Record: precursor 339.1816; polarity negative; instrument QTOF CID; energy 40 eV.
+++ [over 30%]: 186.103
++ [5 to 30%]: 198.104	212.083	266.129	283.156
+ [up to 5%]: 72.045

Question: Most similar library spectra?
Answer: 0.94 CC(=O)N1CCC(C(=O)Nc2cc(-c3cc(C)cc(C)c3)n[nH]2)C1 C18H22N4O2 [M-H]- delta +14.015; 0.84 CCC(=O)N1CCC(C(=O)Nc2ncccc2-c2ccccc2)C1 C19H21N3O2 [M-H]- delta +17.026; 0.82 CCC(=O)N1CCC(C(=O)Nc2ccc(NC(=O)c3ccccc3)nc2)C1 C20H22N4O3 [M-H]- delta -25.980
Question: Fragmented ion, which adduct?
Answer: [M-H]-
Question: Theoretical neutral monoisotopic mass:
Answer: 340.1899
Question: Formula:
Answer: C19H24N4O2
Question: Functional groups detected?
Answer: amide, benzene ring, pyrrolidine, pyrazole
Question: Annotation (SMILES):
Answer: CCC(=O)N1CCC(C(=O)Nc2cc(-c3cc(C)cc(C)c3)n[nH]2)C1
Question: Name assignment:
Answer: N-[3-(3,5-dimethylphenyl)-1H-pyrazol-5-yl]-1-propanoylpyrrolidine-3-carboxamide
